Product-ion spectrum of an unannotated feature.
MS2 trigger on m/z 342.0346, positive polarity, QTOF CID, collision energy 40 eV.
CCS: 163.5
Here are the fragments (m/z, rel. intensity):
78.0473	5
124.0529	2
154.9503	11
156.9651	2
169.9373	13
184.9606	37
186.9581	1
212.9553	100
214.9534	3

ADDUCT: [M+H]+
FORMULA: C14H16BrNO4
SMILES: O(C)c1ccc(Br)c(C(=O)N2CCCCC2C(=O)O)c1
